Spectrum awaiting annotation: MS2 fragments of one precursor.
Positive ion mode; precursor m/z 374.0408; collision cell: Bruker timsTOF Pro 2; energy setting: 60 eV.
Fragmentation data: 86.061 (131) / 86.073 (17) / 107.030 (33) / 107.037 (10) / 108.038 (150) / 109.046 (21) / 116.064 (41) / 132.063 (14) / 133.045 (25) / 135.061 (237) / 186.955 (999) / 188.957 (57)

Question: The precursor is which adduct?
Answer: [M+H]+
Question: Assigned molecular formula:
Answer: C15H17BrFNO4
Question: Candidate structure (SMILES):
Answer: CC(Cc1ccc(F)c(Br)c1)C(=O)N1CCOC(C(=O)O)C1
